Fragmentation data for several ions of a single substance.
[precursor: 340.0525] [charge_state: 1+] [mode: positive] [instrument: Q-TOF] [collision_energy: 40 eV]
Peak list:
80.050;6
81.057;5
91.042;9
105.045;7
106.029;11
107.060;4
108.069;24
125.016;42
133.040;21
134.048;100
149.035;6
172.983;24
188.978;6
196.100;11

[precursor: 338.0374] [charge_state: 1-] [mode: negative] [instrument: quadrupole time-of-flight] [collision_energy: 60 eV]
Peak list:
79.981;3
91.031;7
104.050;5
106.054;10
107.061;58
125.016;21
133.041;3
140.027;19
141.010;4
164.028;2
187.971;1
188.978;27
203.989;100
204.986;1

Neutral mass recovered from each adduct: 339.0452 from 340.0525 as [M+H]+, 339.0447 from 338.0374 as [M-H]-.
Formula: C14H14ClN3O3S
Fragments: from the [M+H]+ precursor, 172.983 C7H6ClOS+; 133.040 C7H5N2O+; 125.016 C7H6Cl+; 108.069 C6H8N2+; 91.042 C6H5N+
Smiles: Cc1ccc(S(=O)(=O)Nc2cccc(NC(N)=O)c2)cc1Cl
